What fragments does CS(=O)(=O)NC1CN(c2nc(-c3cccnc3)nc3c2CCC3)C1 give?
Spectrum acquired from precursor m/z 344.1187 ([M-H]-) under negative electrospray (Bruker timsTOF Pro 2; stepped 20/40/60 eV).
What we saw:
344.1192/999
120.0130/743
237.1147/261
211.1008/157
78.9863/151
210.1035/119
93.9975/82
104.9889/77
266.1417/69
77.9783/65
63.9629/60
209.0838/58
Collision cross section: 191.0
